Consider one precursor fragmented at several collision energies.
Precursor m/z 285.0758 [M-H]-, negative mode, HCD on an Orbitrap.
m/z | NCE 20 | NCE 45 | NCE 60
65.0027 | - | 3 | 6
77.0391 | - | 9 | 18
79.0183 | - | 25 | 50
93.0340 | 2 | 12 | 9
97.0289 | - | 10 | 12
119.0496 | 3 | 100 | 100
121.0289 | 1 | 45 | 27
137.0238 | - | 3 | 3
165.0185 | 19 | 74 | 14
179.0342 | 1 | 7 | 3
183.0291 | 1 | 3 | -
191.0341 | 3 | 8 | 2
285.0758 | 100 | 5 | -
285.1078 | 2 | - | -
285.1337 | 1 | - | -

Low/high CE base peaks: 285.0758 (C16H13O5-) / 119.0496 (C8H7O-).
1. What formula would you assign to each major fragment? 165.0185 C8H5O4-; 121.0289 C7H5O2-; 119.0496 C8H7O-; 97.0289 C5H5O2-; 93.0340 C6H5O-; 79.0183 C5H3O-; 77.0391 C6H5-
2. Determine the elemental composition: C16H14O5
3. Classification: Phenylpropanoids and polyketides > Flavonoids
4. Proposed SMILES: Cc1c(O)cc2c(c1O)C(=O)CC(c1ccc(O)cc1)O2
5. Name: Poriol
6. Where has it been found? Pinus morrisonicola
